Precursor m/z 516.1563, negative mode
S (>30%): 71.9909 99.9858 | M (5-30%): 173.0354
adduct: [M-H]-
candidate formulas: C23H27N5O7S (+0.9 ppm), C14H31Cl2F2N7O7 (+1.1 ppm), C18H33ClF5N3O2S2 (+2.5 ppm), C18H28ClN9O5S (+2.5 ppm), C21H29F6N3OS2 (-4.0 ppm); 205 CHNOPSFCl formulas within 5 ppm
formula: C23H27N5O7S
rdbe: 13
class: Amino acids, peptides, and analogues
smiles: CCN1CCN(C(=O)NC(C(=O)NC2C(=O)N3C2SC(C)(C)C3C(=O)O)c2ccccc2)C(=O)C1=O
name: piperacillin
instrument: Orbitrap ID-X
collision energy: NCE 60
